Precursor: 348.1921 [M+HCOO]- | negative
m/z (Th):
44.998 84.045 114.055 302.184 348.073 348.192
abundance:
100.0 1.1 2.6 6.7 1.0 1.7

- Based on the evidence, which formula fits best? C17H25N3O2
- Note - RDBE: 7
- Functional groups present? amide; pyridine; piperidine
- Structure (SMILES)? Cc1cc(N2CCC(CNC(=O)C3CCOC3)CC2)ccn1
- Instrument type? Orbitrap ID-X
- Which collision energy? merged NCE 15/20/60
